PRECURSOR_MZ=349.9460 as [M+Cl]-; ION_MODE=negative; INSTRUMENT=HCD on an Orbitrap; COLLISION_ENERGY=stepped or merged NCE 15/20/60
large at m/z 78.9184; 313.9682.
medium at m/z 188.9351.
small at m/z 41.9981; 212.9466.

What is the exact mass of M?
314.9767
Formula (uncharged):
C9H7BrFN5O2
Fragmentation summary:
313.9682 C9H6BrFN5O2-; 78.9184 Br-; 41.9981 CNO-
NEUTRAL_LOSSES:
ClH (hydrogen chloride) to 313.9682
Top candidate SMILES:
Nc1nonc1C(=Nc1ccc(F)c(Br)c1)NO
Substance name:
IDO-IN-1
